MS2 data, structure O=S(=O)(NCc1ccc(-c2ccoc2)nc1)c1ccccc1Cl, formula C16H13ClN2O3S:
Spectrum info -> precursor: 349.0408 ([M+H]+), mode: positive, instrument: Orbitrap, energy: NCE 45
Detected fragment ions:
mz | Abundance %
145.0522 | 65
145.0758 | 54
146.0837 | 10
158.0599 | 47
173.0709 | 100
174.0787 | 50
177.0419 | 13
349.0402 | 44
